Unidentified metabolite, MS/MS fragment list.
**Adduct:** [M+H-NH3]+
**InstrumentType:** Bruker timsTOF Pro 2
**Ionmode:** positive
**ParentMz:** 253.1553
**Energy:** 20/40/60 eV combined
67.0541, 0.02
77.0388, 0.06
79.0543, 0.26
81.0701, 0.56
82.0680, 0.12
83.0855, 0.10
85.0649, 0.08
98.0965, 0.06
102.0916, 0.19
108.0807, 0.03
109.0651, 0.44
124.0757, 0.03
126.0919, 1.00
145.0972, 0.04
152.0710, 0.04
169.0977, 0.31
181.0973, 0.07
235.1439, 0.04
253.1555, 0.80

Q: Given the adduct [M+H-NH3]+, what is the neutral mass? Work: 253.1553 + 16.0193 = 269.1746 Da.
8 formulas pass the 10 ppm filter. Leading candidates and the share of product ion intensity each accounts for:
C13H23N3O3 +2.3 ppm, 97%
C11H25F2N3S +3.1 ppm, 22%
C8H24ClN7O +5.5 ppm, 26%
C7H24N7O2P +6.2 ppm, 73%
C11H20FN7 -6.9 ppm, 32%
Chosen: C13H23N3O3. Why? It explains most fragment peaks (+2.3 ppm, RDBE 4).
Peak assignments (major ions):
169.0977 C8H13N2O2+, loss of C5H8O
126.0919 C7H12NO+, loss of C6H9NO2
109.0651 C7H9O+, loss of C6H12N2O2
81.0701 C6H9+, loss of C7H12N2O3
79.0543 C6H7+, loss of C7H14N2O3
Fragments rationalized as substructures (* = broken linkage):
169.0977 *C(=O)NC1CCCCC1C(N)=O
126.0919 *C1CCCCC1C(N)=O
109.0651 *C(=O)C1CCCCC1*
81.0701 *C1CCCCC1*
Solution: 2-({[(oxolan-2-yl)methyl]carbamoyl}amino)cyclohexane-1-carboxamide (C13H23N3O3), SMILES O=C(N)C1CCCCC1NC(=O)NCC1CCCO1.
